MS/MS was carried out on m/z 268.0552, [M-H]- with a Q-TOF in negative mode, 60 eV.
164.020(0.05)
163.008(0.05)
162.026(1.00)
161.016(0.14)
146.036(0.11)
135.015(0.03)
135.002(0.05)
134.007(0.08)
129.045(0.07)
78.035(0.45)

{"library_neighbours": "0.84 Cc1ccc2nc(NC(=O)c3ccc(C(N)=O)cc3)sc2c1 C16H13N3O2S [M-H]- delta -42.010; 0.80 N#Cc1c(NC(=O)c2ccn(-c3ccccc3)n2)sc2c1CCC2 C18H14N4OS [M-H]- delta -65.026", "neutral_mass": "269.0623", "formula": "C14H11N3OS", "smiles": "Cc1ccc2nc(NC(=O)c3ccncc3)sc2c1"}
